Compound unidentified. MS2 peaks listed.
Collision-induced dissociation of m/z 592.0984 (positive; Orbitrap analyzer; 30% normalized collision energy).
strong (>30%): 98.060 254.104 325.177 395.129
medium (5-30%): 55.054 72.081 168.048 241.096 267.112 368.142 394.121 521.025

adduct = [M+H]+
formula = C23H26IN7O2S
class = N-phenylureas
smiles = O=C(NCCCNc1nc(Nc2cccc(NC(=O)N3CCCC3)c2)ncc1I)c1cccs1
